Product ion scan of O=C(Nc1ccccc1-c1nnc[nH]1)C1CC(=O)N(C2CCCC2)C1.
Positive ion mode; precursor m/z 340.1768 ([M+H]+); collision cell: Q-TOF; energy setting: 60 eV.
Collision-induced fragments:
strong (>30%): 119.061 134.072 161.083
medium (5-30%): 69.071 84.045 92.050 98.097 106.066 117.045 118.053 144.056 155.061 197.083
weak (<5%): 107.061 116.051 133.076 209.083
Collision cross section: 178.5
